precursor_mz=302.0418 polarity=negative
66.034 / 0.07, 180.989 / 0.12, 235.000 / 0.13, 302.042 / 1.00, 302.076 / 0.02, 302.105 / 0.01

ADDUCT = [M-H]-
CANDIDATE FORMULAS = C10H13ClF3NO4 (+1.8 ppm), C14H13N3OS2 (-3.1 ppm), C14H5N7O2 (-4.6 ppm); 29 CHNOPSFCl formulas within 5 ppm
FORMULA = C14H13N3OS2
FRAGMENTS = 235.000 C10H7N2OS2-, 180.989 C7H5N2S2-, 66.034 C4H4N-
SMILES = O=C(CCn1cccc1)Nc1nc(-c2cccs2)cs1
INSTRUMENT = Orbitrap ID-X
COLLISION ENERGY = NCE 20
